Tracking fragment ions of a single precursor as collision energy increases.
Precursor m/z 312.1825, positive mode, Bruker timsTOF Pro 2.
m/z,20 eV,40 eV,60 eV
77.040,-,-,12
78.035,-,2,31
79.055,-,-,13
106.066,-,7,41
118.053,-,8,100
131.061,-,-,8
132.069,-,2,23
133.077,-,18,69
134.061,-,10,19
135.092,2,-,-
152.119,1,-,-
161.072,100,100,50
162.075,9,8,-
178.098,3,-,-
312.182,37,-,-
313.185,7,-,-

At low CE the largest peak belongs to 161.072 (C9H9N2O+); by high CE, 118.053 (C7H6N2+) is largest.
1. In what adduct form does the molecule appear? [M+H]+
2. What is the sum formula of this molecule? C17H21N5O
3. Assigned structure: c1(C(=O)N2CCCC(c3ccn[nH]3)C2)ccc(NC2CC2)nc1
